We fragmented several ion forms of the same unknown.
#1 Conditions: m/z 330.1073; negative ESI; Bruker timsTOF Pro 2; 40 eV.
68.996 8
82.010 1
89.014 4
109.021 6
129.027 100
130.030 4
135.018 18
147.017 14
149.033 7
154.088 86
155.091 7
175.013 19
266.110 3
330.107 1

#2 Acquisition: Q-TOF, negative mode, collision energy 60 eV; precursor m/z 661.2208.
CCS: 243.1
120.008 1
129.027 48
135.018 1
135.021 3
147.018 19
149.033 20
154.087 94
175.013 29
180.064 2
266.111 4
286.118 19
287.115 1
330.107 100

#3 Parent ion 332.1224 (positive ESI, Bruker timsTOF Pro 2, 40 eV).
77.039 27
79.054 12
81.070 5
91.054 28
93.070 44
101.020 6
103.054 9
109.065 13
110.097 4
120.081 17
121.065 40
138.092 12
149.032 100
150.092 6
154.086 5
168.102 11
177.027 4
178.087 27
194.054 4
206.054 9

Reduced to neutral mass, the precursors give 331.1146 from 330.1073 as [M-H]-; 331.1140 from 661.2208 as [2M-H]-; 331.1151 from 332.1224 as [M+H]+.
Elemental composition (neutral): C14H16F3N3O3. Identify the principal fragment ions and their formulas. from the [2M-H]- precursor, 330.107 C14H15F3N3O3-, 175.013 C6H2F3N2O-, 154.087 C8H12NO2-, 149.033 C5H4F3N2-, 129.027 C5H3F2N2-. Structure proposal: O=C(O)C1CC12CCN(C(=O)Cn1ccc(C(F)(F)F)n1)CC2. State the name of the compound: 6-{2-[3-(trifluoromethyl)-1H-pyrazol-1-yl]acetyl}-6-azaspiro[2.5]octane-1-carboxylic acid.
